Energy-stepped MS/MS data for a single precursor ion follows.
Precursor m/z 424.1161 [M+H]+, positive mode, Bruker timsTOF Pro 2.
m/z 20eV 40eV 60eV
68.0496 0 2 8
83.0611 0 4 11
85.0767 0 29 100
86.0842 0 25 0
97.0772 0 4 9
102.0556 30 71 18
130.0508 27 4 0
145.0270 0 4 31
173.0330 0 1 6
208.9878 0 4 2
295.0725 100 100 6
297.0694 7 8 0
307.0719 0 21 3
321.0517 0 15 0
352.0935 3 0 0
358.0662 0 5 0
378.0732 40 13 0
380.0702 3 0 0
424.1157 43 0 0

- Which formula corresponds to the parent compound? C16H20F3N3O5S
- Structure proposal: C(F)(F)(F)c1cccc(S(=O)(=O)N2CCN(C(=O)CNC(=O)OCC)CC2)c1
